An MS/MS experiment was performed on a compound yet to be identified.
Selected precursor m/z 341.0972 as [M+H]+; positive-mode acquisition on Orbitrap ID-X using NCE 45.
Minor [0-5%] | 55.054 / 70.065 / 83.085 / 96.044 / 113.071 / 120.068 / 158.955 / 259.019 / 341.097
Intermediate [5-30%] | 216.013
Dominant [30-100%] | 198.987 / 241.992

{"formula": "C14H21BrN4O", "smiles": "c1(Br)cnn(CC2CN(C(=O)NC3CCCCC3)C2)c1"}
